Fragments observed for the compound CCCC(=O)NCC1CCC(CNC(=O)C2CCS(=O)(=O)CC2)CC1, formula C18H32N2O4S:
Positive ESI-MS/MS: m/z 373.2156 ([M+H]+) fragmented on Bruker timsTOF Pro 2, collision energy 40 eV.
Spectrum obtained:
m/z	norm. int.	Ion
161.0274	1.000	C6H9O3S+
133.0324	0.894	C5H9O2S+
109.1018	0.551	C8H13+
126.1283	0.363	C8H16N+
303.1744	0.347	C14H27N2O3S+
286.1477	0.172	C14H24NO3S+
67.0542	0.136	C5H7+
196.1698	0.072	C12H22NO+
CCS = 184.9
